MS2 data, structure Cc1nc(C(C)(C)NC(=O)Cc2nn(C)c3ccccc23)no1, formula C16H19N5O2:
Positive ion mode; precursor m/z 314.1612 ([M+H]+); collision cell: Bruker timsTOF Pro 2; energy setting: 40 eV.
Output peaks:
145.0766 (100) "C9H9N2+"
173.0714 (13) "C10H9N2O+"
118.0657 (6)
125.0716 (4) "C6H9N2O+"
91.0551 (3)
83.0613 (2) "C4H7N2+"
